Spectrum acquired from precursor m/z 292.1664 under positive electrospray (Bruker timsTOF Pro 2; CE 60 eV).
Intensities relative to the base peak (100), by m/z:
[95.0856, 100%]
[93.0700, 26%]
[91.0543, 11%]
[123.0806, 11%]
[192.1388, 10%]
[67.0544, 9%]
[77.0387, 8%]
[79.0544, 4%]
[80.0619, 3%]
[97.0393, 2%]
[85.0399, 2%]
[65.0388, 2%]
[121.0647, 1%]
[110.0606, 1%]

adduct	[M+H]+
precursor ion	C15H22N3O3+
fragments	192.1388 C12H18NO+, 123.0806 C8H11O+, 95.0856 C7H11+, 93.0700 C7H9+, 91.0543 C7H7+
formula	C15H21N3O3
rdbe	7
smiles	CC(C(=O)NC1COCC1Oc1cn[nH]c1)=C1CCCC1
